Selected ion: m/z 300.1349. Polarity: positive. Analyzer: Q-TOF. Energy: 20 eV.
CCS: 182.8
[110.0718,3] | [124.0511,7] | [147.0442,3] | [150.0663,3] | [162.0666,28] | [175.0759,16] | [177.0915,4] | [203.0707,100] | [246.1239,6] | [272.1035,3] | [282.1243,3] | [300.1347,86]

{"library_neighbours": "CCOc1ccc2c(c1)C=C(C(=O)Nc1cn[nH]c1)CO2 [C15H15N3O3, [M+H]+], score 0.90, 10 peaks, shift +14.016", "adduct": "[M+H]+", "formula": "C16H17N3O3", "fragments": "203.0707 C12H11O3+; 175.0759 C11H11O2+; 162.0666 C8H8N3O+", "groups": "amide, benzene ring, pyrazole", "smiles": "N(C(=O)C1=Cc2cc(OCC)ccc2OC1)c1cnn(C)c1", "name": "6-ethoxy-N-(1-methyl-1H-pyrazol-4-yl)-2H-chromene-3-carboxamide"}
